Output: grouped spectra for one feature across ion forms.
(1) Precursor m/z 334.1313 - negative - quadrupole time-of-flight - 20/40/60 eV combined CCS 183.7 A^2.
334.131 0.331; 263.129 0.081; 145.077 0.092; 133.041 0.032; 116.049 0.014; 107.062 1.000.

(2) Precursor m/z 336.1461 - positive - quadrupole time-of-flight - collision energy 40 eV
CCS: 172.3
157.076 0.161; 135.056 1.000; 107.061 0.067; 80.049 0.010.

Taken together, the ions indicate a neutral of 335.1386 from 334.1313 as [M-H]-, 335.1388 from 336.1461 as [M+H]+.
{"formula": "C18H17N5O2", "fragments": "from the [M-H]- precursor, 145.077 C9H9N2-, 133.041 C7H5N2O-, 107.062 C6H7N2-", "smiles": "Cc1ccncc1NC(=O)C(=O)NCc1cccc(-n2cccn2)c1"}
